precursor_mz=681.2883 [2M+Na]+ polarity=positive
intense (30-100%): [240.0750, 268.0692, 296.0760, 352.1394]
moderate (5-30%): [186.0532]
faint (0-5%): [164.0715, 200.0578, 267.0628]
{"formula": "C16H19N5O3", "smiles": "COc1ccc(-c2noc(-c3cn(C(C)(C)C)nn3)n2)c(OC)c1", "name": "5-(1-tert-butyl-1H-1,2,3-triazol-4-yl)-3-(2,4-dimethoxyphenyl)-1,2,4-oxadiazole", "instrument": "Bruker timsTOF Pro 2", "collision_energy": "60 eV", "ccs": "259.2"}
